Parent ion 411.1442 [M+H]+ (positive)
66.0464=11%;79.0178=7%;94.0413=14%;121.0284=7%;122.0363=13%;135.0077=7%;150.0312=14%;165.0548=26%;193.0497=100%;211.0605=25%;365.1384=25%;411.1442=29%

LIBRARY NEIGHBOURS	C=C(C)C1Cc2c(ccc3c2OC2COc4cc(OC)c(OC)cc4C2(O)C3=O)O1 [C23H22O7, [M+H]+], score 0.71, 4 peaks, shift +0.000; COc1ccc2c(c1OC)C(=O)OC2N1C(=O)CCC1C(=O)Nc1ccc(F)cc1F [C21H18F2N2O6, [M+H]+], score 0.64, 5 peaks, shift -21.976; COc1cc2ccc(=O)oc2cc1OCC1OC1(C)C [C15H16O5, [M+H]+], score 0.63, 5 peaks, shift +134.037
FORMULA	C23H22O7
RDBE	13
INSTRUMENT	Orbitrap ID-X, MSn scans merged into one pseudo-MS2
COLLISION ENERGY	merged NCE 20/30/40/60
